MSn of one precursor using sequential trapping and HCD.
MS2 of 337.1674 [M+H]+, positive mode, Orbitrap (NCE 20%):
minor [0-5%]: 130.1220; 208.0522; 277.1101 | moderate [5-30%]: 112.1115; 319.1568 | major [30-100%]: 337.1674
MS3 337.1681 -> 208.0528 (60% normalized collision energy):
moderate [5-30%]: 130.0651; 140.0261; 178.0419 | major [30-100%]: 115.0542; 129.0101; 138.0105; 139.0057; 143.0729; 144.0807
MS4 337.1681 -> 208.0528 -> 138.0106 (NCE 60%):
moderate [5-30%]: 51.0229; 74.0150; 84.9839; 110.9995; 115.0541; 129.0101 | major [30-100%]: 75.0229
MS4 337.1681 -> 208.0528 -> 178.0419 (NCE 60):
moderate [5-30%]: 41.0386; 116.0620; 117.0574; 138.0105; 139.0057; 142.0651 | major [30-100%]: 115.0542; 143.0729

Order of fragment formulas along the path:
C18H26ClN2O2+ -(C7H15NO)-> C11H11ClNO+ -(C4H6O)-> C7H5ClN+
C18H26ClN2O2+ -(C7H15NO)-> C11H11ClNO+ -(CH2O)-> C10H9ClN+
formula	C18H25ClN2O2
smiles	CC(O)CC1CCCN1C(=O)C1CCN(c2ccccc2Cl)C1
